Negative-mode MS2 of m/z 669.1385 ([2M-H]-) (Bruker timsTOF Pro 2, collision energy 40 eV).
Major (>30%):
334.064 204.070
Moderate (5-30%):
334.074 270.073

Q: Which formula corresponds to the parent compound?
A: C17H15ClFNO3
